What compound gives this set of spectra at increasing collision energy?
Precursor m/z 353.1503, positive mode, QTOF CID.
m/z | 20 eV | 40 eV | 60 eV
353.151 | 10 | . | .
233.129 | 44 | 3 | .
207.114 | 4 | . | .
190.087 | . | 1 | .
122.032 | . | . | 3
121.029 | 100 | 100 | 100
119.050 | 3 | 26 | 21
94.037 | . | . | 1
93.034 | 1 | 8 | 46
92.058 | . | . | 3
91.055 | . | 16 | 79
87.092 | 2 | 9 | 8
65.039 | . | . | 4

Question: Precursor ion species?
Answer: [M+H]+
Question: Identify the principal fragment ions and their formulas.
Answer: 233.129 C13H17N2O2+; 121.029 C7H5O2+; 119.050 C8H7O+; 93.034 C6H5O+; 91.055 C7H7+
Question: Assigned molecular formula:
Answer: C20H20N2O4
Question: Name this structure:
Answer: 4-[4-(2,3-dihydro-1-benzofuran-3-carbonyl)piperazine-1-carbonyl]phenol
Question: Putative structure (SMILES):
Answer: O=C(c1ccc(O)cc1)N1CCN(C(=O)C2COc3ccccc32)CC1
